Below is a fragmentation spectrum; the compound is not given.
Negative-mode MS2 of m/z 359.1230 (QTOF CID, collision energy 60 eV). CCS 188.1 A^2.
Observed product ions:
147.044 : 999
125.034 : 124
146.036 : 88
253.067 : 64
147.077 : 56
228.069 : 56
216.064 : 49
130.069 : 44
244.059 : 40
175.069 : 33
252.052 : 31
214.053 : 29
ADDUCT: [M-H]-
NEUTRAL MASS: 360.1321
PRECURSOR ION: C18H19N2O6-
FORMULA: C18H20N2O6
RDBE: 10
NAME: 2-[6,7-dimethoxy-2-(3-methyl-1,2-oxazole-5-carbonyl)-1,2,3,4-tetrahydroisoquinolin-1-yl]acetic acid
SMILES: c1(OC)cc2c(cc1OC)C(CC(=O)O)N(C(=O)c1cc(C)no1)CC2
